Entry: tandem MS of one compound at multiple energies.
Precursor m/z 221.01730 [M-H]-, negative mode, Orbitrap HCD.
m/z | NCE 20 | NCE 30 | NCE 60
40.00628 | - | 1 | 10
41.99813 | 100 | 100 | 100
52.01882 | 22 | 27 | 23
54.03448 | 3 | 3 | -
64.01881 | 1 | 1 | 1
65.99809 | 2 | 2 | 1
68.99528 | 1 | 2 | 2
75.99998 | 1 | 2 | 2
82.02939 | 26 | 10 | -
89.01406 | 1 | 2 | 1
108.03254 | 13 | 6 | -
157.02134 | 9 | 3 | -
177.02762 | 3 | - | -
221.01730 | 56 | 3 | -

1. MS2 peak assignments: 108.03254 C5H4N2O-
2. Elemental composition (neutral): C7H5F3N2O3
3. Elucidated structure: O=C(O)C1CC1c1nc(C(F)(F)F)no1
